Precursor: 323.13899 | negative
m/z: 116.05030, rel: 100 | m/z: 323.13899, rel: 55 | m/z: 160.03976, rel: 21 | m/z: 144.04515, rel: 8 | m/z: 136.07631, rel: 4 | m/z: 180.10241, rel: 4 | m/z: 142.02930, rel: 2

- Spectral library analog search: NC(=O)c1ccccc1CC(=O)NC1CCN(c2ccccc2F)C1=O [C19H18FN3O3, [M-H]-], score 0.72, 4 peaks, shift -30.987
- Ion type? [M-H]-
- Candidate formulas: C11H24N4O5S (-1.5 ppm), C7H20F4N8S (-1.6 ppm), C16H24ClF3O (-1.6 ppm), C19H20N2O3 (-3.5 ppm); 22 CHNOPSFCl formulas within 5 ppm
- Formula: C19H20N2O3
- What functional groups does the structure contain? ester; ketone; tertiary amine; benzene ring; indole; piperidine
- Report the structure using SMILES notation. O=C(OC1CC2CC3CC(C1)N2CC3=O)c1c[nH]c2ccccc12
- Which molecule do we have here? dolasetron
- Instrument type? Orbitrap ID-X, MSn scans merged into one pseudo-MS2
- Energy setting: NCE 20/40/45/60 merged
